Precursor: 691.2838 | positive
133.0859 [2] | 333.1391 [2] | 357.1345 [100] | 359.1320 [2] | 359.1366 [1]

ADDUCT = [2M+Na]+
FORMULA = C16H22N4O2S
PRECURSOR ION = C32H44N8NaO4S2+
INSTRUMENT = Bruker timsTOF Pro 2
COLLISION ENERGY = 20/40/60 eV combined
CCS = 254.2
